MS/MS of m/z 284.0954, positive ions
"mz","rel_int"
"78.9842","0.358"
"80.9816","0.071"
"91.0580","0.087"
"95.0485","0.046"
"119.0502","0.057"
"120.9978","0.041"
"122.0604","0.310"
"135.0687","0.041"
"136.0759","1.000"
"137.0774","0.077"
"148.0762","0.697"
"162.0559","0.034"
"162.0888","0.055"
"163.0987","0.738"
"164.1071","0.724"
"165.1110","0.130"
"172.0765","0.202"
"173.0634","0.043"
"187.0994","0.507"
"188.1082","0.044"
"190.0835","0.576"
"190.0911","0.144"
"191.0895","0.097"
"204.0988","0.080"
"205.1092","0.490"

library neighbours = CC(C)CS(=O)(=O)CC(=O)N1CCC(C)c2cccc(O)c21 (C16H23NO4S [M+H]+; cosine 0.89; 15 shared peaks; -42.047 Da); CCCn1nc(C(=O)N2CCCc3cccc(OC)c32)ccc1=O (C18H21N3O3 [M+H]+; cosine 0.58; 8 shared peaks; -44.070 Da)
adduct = [M+H]+
formula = C13H17NO4S
fragments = 205.1092 C12H15NO2+, 187.0994 C12H13NO+, 172.0765 C11H10NO+, 164.1071 C10H14NO+, 148.0762 C9H10NO+, 136.0759 C8H10NO+, 122.0604 C7H8NO+, 78.9842 CH3O2S+
smiles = O=S(C)(=O)CC(=O)N1CCC(C)c2cccc(O)c21
instrument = Bruker timsTOF Pro 2
collision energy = 40 eV
ccs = 158.7
